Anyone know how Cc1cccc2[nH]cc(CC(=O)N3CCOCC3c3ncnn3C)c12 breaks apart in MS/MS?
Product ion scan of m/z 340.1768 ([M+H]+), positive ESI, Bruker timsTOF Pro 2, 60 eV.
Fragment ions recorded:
                 mass    Relative intensity
              144.081                 1.000
               84.056                 0.162
              143.073                 0.134
               86.061                 0.086
              115.055                 0.062
              142.066                 0.049
              129.058                 0.047
               91.055                 0.041
              128.051                 0.027
              117.071                 0.024
Collision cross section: 175.1
